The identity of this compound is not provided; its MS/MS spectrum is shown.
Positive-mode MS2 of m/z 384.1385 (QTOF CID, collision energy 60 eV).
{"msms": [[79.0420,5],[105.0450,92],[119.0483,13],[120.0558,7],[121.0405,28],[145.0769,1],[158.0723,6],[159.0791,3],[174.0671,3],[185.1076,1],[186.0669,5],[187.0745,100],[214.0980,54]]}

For [M+H]+ the neutral molecule weighs 384.1385 - 1.0073 = 383.1312.
A 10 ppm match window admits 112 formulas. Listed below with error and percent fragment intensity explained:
C20H19ClFN5 -0.2 ppm, 100%
C13H21N9OS2 +0.5 ppm, 100%
C20H21N3O3S +2.2 ppm, 100%
C12H17N9O6 +2.7 ppm, 100%
While C20H21N3O3S and C12H17N9O6 explain an equal share of the peaks, the assignment goes to C20H21N3O3S (+2.2 ppm, RDBE 12).
How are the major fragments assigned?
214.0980 C12H12N3O+, loss of C8H10O2S
186.0669 C10H8N3O+, loss of C10H14O2S
158.0723 C9H8N3+, loss of C11H14O3S
120.0558 C6H6N3+, loss of C14H16O3S
105.0450 C6H5N2+, loss of C14H17NO3S
79.0420 C5H5N+, loss of C15H17N2O3S
Substructure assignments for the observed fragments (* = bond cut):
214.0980 *C1(c2nc(-c3ccncc3)no2)CCCC1
79.0420 *c1ccncc1
The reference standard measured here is 4-{5-[1-(2,5-dimethylbenzenesulfonyl)cyclopentyl]-1,2,4-oxadiazol-3-yl}pyridine, C20H21N3O3S, c1(C2(S(=O)(=O)c3cc(C)ccc3C)CCCC2)nc(-c2ccncc2)no1.
Other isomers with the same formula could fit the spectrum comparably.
